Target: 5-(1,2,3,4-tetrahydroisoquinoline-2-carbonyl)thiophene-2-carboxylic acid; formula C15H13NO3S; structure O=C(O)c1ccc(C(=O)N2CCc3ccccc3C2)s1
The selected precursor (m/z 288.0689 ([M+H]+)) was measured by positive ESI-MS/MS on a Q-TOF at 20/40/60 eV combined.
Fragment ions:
strong (>30%): 110.9908 [C5H3OS+] 154.9807 [C6H3O3S+] 288.0692 [C15H14NO3S+]
medium (5-30%): 82.9953 [C4H3S+] 115.0550 [C9H7+] 142.0660 [C10H8N+]
weak (<5%): 91.0549 [C7H7+] 117.0706 [C9H9+] 160.0766 [C10H10NO+]
